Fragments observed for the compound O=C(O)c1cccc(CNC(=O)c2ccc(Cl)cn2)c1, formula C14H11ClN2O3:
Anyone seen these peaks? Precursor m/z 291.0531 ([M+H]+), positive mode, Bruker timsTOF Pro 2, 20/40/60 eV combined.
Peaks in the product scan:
mz             Abundance (%)
=============================
77.039         13
79.054         4
89.038         4
91.054         3
107.050        7
135.044        100
273.045        4
